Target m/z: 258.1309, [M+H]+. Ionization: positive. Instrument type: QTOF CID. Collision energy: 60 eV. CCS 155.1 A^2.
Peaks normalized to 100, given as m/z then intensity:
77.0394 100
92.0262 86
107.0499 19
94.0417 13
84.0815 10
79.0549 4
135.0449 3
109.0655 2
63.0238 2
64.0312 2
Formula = C13H17F2NO2
Smiles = COc1cccc(C(=O)NCCCC(C)(F)F)c1
Name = N-(4,4-difluoropentyl)-3-methoxybenzamide
